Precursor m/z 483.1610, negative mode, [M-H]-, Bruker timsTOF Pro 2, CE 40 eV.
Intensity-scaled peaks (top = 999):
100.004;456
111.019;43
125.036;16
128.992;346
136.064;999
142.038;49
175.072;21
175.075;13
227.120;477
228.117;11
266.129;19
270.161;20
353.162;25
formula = C25H26ClFN4O3
name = N-{2-[3-(1-benzyl-3,5-dimethyl-1H-pyrazol-4-yl)morpholin-4-yl]-2-oxoethyl}-2-chloro-6-fluorobenzamide
smiles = Cc1nn(Cc2ccccc2)c(C)c1C1COCCN1C(=O)CNC(=O)c1c(F)cccc1Cl
